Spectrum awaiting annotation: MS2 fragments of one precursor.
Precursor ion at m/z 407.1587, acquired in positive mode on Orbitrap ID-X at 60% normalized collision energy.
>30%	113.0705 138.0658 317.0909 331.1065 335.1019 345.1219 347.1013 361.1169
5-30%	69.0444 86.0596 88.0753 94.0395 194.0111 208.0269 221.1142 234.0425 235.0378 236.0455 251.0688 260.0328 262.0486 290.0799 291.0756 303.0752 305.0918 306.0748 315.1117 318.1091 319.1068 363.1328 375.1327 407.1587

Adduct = [M+H]+
Formula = C18H23ClN6O3
Groups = methoxy, aniline nitrogen, benzene ring, morpholine, aryl chloride
Smiles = N(c1nc(N2CCOCC2)nc(N2CCOCC2)n1)c1cc(Cl)ccc1OC
